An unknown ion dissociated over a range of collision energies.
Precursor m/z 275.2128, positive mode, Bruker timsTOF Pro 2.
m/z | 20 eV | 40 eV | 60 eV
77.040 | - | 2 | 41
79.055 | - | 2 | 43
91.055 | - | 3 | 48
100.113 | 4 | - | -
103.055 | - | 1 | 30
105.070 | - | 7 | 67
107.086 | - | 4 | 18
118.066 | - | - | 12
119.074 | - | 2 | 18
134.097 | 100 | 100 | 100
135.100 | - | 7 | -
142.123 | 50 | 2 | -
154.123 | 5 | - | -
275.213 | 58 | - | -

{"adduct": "[M+H]+", "fragments": "142.123 C8H16NO+, 134.097 C9H12N+, 119.074 C8H9N+, 118.066 C8H8N+, 107.086 C8H11+, 105.070 C8H9+, 103.055 C8H7+, 91.055 C7H7+", "formula": "C17H26N2O", "smiles": "Cc1cc(C)cc(NCCC(=O)NC2CCCCC2)c1"}
